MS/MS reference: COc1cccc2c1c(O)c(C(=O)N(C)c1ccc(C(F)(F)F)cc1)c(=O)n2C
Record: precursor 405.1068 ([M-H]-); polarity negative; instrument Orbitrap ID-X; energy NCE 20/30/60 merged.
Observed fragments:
dominant	142.0472; 174.0535; 405.1051
